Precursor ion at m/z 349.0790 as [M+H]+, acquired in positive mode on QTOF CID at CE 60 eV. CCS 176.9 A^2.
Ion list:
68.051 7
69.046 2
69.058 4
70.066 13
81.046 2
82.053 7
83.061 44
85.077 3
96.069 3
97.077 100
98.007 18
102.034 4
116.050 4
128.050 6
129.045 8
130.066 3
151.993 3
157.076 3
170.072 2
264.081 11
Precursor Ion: C15H17N4O2S2+
Formula: C15H16N4O2S2
Smiles: N#Cc1ccccc1S(=O)(=O)N1CCN(Cc2nccs2)CC1
